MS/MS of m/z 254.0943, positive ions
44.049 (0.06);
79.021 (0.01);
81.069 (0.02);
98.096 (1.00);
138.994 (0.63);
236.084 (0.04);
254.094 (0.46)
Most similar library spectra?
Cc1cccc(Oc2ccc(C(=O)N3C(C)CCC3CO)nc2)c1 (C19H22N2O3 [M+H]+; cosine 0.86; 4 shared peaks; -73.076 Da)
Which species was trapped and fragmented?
[M+H]+
Formula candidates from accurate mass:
C13H16ClNO2 (+0.3 ppm), C8H13F2N3O4 (-1.5 ppm), C11H12FN3O3 (+3.0 ppm), C7H11N9S (+4.8 ppm); 10 CHNOPSFCl formulas within 5 ppm
Candidate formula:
C13H16ClNO2
SMILES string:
O=C(c1ccc(Cl)cc1)N1CCCCC1CO
MS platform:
Orbitrap ID-X
Which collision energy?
20% (normalized)
